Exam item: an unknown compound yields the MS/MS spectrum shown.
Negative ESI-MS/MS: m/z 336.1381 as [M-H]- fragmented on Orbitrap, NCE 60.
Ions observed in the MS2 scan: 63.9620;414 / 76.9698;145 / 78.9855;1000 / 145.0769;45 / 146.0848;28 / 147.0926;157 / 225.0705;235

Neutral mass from [M-H]-: 336.1381 + 1.0073 = 337.1454 Da.
The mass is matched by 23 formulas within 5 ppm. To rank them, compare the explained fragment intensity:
C10H24N7O2PS +1.2 ppm, 100%
C16H23N3O3S -1.9 ppm, 100%
C9H20FN9O2S +2.7 ppm, 88%
C11H23F4N3O2S +2.0 ppm, 77%
Result: C16H23N3O3S (-1.9 ppm, RDBE 7). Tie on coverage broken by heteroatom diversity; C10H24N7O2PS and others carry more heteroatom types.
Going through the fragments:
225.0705 C10H13N2O2S-, loss of C6H9NO
147.0926 C9H11N2-, loss of C7H11NO3S
145.0769 C9H9N2-, loss of C7H13NO3S
78.9855 CH3O2S-, loss of C15H19N3O
76.9698 CHO2S-, loss of C15H21N3O
63.9620 O2S-, loss of C16H22N3O
Which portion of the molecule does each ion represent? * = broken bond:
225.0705 *N1CCc2c(cccc2NS(C)(=O)=O)C1
147.0926 *Nc1cccc2c1CCN(*)C2
145.0769 *Nc1cccc2c1CCN(*)C2
78.9855 *S(C)(=O)=O
Structure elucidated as CS(=O)(=O)Nc1cccc2c1CCN(C(=O)NCC1CCC1)C2; its formula is C16H23N3O3S.
